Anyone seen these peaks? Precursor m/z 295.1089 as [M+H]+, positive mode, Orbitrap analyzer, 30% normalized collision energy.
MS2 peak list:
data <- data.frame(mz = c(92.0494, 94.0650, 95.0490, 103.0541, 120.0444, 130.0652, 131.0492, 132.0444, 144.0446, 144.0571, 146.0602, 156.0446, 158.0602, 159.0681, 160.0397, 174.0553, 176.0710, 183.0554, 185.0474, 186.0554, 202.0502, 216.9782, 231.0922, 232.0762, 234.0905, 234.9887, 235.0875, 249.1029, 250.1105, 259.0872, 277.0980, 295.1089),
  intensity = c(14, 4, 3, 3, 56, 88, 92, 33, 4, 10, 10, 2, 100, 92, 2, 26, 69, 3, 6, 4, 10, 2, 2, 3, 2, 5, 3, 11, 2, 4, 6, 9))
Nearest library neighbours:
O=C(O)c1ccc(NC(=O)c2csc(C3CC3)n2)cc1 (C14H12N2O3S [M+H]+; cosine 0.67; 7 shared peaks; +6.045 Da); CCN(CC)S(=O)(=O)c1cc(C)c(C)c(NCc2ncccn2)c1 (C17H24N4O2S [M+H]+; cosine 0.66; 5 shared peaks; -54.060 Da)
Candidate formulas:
C14H21ClF2S (-1.5 ppm), C8H19N6O2PS (-3.9 ppm), C17H14N2O3 (+4.0 ppm), C15H16F2N2S (+4.8 ppm); 21 CHNOPSFCl formulas within 5 ppm
What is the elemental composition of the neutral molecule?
C17H14N2O3
Compound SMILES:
O=C(Nc1ccccc1)C12CC1C(=NO)c1ccccc1O2
Title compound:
PHCCC
